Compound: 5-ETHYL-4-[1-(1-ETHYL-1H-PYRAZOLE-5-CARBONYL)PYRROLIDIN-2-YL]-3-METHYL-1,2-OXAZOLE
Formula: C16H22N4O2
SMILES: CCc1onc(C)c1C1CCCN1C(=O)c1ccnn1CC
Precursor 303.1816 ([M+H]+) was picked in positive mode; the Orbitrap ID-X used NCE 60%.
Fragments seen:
mz,intensity,formula
95.0236,100,C4H3N2O+
123.0550,76,C6H7N2O+
70.0648,40,C4H8N+
113.0342,30,
94.0648,25,C6H8N+
43.0177,13,
122.0961,12,C8H12N+
81.0695,4,
93.0570,4,C6H7N+
91.0539,4,
56.0493,3,C3H6N+
69.0444,3,C3H5N2+
